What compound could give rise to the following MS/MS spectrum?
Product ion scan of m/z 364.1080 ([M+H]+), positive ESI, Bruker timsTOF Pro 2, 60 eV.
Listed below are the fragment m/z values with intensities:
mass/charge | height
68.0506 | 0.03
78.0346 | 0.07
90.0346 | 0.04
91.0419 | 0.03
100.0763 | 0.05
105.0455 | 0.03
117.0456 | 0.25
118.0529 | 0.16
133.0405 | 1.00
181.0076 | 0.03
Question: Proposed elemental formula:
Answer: C15H17N5O4S
Question: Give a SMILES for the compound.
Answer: COC1CC(c2nc(C)no2)N(S(=O)(=O)c2c[nH]c3ncccc23)C1
